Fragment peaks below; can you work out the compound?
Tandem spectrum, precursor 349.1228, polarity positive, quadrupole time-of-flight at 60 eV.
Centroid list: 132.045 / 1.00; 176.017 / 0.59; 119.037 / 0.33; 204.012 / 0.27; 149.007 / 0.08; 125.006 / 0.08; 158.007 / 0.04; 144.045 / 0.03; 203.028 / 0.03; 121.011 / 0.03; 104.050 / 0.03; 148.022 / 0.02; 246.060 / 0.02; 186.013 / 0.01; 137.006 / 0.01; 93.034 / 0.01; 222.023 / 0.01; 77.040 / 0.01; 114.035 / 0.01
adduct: [M+H]+
formula: C17H20N2O4S
groups: carboxylic acid, amide, benzene ring, thiazole
name: 2-methyl-2-({2-[4-(propan-2-yloxy)phenyl]-1,3-thiazol-4-yl}formamido)propanoic acid
smiles: c1cc(OC(C)C)ccc1-c1nc(C(=O)NC(C)(C)C(=O)O)cs1
